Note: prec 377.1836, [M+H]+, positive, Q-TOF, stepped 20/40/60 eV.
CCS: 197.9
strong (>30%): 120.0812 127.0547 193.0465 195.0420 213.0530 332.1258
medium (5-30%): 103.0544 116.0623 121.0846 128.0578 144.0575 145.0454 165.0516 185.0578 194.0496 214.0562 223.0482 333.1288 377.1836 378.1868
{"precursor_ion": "C21H24F3N2O+", "fragments": "332.1258 C19H17F3NO+, 213.0530 C11H8F3O+, 120.0812 C8H10N+", "formula": "C21H23F3N2O", "rdbe": "10", "groups": "amide; tertiary amine; benzene ring; trifluoromethyl", "smiles": "CN(C)C(CNC(=O)C1CC1c1ccc(C(F)(F)F)cc1)c1ccccc1", "name": "N-[2-(dimethylamino)-2-phenylethyl]-2-[4-(trifluoromethyl)phenyl]cyclopropane-1-carboxamide"}
